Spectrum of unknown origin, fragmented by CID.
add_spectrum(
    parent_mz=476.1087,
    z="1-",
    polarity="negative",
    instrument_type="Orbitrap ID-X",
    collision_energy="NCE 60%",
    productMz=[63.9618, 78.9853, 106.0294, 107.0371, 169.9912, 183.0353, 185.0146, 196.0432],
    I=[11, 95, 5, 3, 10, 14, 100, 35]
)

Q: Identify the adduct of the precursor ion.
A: [M+Cl]-
Q: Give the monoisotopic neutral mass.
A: 441.1392
Q: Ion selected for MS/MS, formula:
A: C19H27ClN3O5S2-
Q: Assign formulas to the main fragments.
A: 196.0432 C9H10NO2S-; 169.9912 C6H4NO3S-; 106.0294 C6H4NO-; 78.9853 CH3O2S-; 63.9618 O2S-
Q: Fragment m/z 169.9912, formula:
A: C6H4NO3S-
Q: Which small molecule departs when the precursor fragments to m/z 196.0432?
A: C10H17ClN2O3S
Q: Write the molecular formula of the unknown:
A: C19H27N3O5S2
Q: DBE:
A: 8
Q: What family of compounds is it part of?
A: Sulfanilides
Q: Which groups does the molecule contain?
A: tertiary amine, aniline nitrogen, sulfonamide, benzene ring
Q: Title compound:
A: Dofetilide
Q: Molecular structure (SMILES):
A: CN(CCOc1ccc(NS(C)(=O)=O)cc1)CCc1ccc(NS(C)(=O)=O)cc1
